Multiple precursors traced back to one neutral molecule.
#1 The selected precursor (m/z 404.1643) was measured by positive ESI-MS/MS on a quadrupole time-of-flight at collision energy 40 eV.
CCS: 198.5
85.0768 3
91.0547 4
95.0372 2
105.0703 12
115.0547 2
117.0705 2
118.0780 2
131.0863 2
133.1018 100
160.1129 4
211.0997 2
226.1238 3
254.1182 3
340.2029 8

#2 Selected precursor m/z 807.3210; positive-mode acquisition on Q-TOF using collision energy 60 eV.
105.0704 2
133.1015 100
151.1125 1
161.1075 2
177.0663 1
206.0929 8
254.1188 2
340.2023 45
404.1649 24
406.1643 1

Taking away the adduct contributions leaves 403.1570 from 404.1643 as [M+H]+, 403.1569 from 807.3210 as [2M+H]+.
Deduce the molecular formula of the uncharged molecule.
C20H25N3O4S
What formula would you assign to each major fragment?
from the [M+H]+ precursor, 133.1018 C10H13+
Structure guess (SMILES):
Cc1cc(C)c(C)c(S(=O)(=O)N2CCN(C(=O)c3cc[nH]c(=O)c3)CC2)c1C
